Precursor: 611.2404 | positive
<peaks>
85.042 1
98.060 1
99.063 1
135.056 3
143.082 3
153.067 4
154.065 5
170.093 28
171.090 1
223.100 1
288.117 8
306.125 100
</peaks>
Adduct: [2M+H]+
Neutral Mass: 305.1176
Formula: C15H16FN3O3
Precursor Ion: C30H33F2N6O6+
Fragments: 306.125 C15H17FN3O3+, 170.093 C7H12N3O2+, 154.065 C11H8N+, 143.082 C6H11N2O2+
Rdbe: 9
Smiles: O(c1cn[nH]c1)C1COCC1NC(=O)Cc1ccccc1F
Name: 2-(2-fluorophenyl)-N-[(3S,4S)-4-(1H-pyrazol-4-yloxy)oxolan-3-yl]acetamide
Instrument: Bruker timsTOF Pro 2
Collision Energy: 40 eV
Ccs: 231.7
